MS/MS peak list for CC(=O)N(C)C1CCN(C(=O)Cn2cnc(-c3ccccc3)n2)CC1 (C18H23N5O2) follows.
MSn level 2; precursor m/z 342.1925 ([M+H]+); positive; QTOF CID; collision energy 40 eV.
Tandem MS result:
x=131.0613 y=100
x=158.0721 y=86
x=186.0670 y=80
x=82.0664 y=57
x=84.0819 y=46
x=215.0933 y=41
x=269.1399 y=35
x=114.0560 y=34
CCS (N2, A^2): 181.4
